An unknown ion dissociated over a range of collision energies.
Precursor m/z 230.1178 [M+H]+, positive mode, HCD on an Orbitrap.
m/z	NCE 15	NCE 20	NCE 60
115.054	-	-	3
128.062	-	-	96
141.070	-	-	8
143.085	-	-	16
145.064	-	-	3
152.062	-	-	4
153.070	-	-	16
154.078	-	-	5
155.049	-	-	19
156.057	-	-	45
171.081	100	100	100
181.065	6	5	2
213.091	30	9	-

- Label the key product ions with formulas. 213.091 C14H13O2+, 171.081 C12H11O+, 153.070 C12H9+, 143.085 C11H11+, 128.062 C10H8+
- State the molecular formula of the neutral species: C14H15NO2
- What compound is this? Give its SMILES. COC(=O)CC(N)c1cccc2ccccc12
